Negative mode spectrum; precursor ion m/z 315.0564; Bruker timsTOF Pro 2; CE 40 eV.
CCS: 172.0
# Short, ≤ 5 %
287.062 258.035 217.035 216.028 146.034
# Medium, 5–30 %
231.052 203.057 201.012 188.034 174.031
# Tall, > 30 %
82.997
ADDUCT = [M-H]-
FORMULA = C14H12N4O3S
SMILES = Cn1c(=O)c2cc(NC(=O)c3cccs3)cnc2n(C)c1=O
NAME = N-{1,3-dimethyl-2,4-dioxo-1H,2H,3H,4H-pyrido[2,3-d]pyrimidin-6-yl}thiophene-2-carboxamide
